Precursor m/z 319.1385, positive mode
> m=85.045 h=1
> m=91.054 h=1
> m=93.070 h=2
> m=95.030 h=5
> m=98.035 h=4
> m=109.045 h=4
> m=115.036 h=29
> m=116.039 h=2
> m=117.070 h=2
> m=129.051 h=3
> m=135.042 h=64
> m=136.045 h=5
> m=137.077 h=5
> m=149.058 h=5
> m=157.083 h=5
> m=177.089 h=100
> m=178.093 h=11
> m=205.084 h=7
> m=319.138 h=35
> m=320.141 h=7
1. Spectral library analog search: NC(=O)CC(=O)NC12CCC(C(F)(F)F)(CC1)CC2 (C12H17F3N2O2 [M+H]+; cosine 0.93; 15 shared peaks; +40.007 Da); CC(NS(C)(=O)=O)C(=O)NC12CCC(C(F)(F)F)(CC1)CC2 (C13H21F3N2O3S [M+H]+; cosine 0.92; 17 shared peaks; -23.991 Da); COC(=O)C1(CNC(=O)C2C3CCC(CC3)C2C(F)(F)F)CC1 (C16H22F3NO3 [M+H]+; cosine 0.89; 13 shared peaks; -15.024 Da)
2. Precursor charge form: [M+H]+
3. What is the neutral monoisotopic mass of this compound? 318.1304
4. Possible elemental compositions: C13H17F3N4O2 (+2.7 ppm), C12H19FN4O5 (-8.6 ppm), C8H15F5N8 (-8.7 ppm); 45 CHNOPSFCl formulas within 10 ppm
5. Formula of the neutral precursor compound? C13H17F3N4O2
6. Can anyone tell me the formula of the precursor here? C13H18F3N4O2+
7. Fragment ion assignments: 205.084 C10H12F3O+, 177.089 C9H12F3+, 157.083 C9H11F2+, 149.058 C7H8F3+, 137.077 C9H10F+, 135.042 C6H6F3+, 129.051 C7H7F2+, 98.035 C3H4N3O+
8. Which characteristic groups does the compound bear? amide; trifluoromethyl
9. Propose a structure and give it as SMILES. Nc1nnc(CNC(=O)C23CCC(C(F)(F)F)(CC2)CC3)o1
10. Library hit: N-[(5-amino-1,3,4-oxadiazol-2-yl)methyl]-4-(trifluoromethyl)bicyclo[2.2.2]octane-1-carboxamide
11. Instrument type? Bruker timsTOF Pro 2
12. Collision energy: stepped 20/40/60 eV
13. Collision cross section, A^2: 173.3
